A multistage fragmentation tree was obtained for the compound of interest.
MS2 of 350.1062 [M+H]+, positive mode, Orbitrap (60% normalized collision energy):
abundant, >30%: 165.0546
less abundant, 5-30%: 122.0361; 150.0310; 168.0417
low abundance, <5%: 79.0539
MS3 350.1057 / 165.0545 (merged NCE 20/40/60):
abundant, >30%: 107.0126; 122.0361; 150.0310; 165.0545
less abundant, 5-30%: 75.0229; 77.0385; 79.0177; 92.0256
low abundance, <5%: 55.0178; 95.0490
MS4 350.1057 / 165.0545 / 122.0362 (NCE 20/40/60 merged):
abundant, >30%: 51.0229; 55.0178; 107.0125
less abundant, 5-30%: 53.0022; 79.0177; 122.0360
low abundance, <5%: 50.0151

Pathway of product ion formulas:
C17H20NO5S+, minus C8H11NO2S gives C9H9O3+, minus C2H3O gives C7H6O2+
Question: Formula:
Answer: C17H19NO5S
Question: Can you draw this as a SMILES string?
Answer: CCOC(=O)c1sc(NC(=O)c2c(OC)cccc2OC)cc1C
